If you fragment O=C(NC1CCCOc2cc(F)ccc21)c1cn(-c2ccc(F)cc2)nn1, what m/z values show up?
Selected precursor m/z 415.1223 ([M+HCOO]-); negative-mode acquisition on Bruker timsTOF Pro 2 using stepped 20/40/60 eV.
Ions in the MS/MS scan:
114.035:4[C8H4N-] 134.041:33[C8H5FN-] 149.029:4 162.048:6[C8H5FN3-] 175.032:10[C9H4FN2O-] 176.039:14 300.071:7 341.110:33 369.116:100[C19H15F2N4O2-]
CCS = 197.1
